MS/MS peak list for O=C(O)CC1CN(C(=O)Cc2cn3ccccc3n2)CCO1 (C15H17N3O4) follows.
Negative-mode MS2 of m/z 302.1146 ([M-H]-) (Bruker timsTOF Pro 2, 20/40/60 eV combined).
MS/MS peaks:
tall (30-100%): 131.062	144.067	302.115. medium (5-30%): 129.045	157.041	175.052. short (0-5%): 258.126.
Ion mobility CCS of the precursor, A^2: 168.4
